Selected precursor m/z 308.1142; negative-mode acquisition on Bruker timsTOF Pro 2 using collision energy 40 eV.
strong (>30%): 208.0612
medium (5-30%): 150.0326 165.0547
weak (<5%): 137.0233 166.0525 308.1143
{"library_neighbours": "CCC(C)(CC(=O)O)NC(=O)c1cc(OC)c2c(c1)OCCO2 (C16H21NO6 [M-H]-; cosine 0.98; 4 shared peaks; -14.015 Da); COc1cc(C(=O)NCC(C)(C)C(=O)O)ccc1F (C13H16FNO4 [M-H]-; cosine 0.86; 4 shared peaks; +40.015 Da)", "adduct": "[M-H]-", "neutral_mass": "309.1212", "formula": "C15H19NO6", "precursor_ion": "C15H18NO6-", "fragments": "208.0612 C10H10NO4-; 165.0547 C9H9O3-; 150.0326 C8H6O3-; 137.0233 C7H5O3-", "smiles": "COc1cc(C(=O)NCC(C)(C)C(=O)O)cc2c1OCCO2"}
